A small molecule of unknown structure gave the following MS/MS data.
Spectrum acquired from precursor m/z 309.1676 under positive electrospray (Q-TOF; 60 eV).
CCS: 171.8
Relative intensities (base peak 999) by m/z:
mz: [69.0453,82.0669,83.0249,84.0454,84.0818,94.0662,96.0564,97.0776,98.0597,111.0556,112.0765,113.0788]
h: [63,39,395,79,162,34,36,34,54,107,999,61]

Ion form [M+H]+; neutral M computed as 309.1676 - 1.0073 = 308.1603.
Got 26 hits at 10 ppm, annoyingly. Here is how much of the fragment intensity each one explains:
C10H21FN6O4 -1.6 ppm, 97%
C13H20N6O3 +2.1 ppm, 97%
C11H25N4O4P -3.3 ppm, 97%
C8H21ClN10O +4.8 ppm, 97%
C10H24N6O3S -8.9 ppm, 97%
Result: C13H20N6O3 (+2.1 ppm, RDBE 7). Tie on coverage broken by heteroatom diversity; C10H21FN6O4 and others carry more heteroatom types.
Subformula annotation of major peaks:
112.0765 C6H10NO+, loss of C7H11N5O2
111.0556 C5H7N2O+, loss of C8H14N4O2
98.0597 C5H8NO+, loss of C8H13N5O2
84.0818 C5H10N+, loss of C8H11N5O3
84.0454 C4H6NO+, loss of C9H15N5O2
83.0249 C3H3N2O+, loss of C10H18N4O2
69.0453 C3H5N2+, loss of C10H16N4O3
Substructures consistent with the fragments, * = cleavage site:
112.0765 *CN1CC(*)OC(C)C1
111.0556 *CC(*)c1nc(C)no1
98.0597 *C1CN(*)CC(C)O1
83.0249 *c1nc(C)no1
Best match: Cc1noc(C2CN(Cc3nc(N(C)C)no3)CC(C)O2)n1 [C13H20N6O3]
